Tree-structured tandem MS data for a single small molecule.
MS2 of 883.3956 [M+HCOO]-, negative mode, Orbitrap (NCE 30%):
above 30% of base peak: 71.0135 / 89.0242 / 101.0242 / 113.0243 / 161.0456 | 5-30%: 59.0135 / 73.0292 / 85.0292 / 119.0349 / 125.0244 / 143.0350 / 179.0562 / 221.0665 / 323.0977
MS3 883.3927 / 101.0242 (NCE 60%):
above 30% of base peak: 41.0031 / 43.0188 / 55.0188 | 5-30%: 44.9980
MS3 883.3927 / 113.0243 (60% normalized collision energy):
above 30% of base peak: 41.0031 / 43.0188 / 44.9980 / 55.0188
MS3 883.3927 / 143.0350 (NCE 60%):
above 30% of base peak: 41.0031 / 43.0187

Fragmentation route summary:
C43H63O19-, minus C39H58O16 gives C4H5O3-
C43H63O19-, minus C38H58O16 gives C5H5O3-
C43H63O19-, minus C37H56O15 gives C6H7O4-
Formula	C42H62O17
Smiles	COC1CC(OC2CCC3(C)C(CCC45OC46CC=C(C4=CC(=O)OC4)C6(C)CCC35)C2)OC(C)C1OC1OC(COC2OC(CO)C(O)C(O)C2O)C(O)C(O)C1O
Name	Dehydroadynerigenin beta-neritrioside
Reported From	Nerium oleander
